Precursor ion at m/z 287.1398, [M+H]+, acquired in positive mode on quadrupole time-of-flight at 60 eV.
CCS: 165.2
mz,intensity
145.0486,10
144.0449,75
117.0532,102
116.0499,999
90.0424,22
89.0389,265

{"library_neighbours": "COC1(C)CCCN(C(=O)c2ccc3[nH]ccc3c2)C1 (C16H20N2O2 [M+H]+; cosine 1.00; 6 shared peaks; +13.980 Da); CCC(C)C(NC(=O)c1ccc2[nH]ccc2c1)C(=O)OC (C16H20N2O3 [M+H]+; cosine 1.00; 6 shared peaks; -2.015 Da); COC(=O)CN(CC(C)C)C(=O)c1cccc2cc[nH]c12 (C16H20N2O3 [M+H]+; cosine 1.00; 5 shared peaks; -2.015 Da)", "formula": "C16H18N2O3", "fragments": "144.0449 C9H6NO+; 116.0499 C8H6N+", "smiles": "COC(=O)C1(NC(=O)c2cccc3cc[nH]c23)CCCC1"}
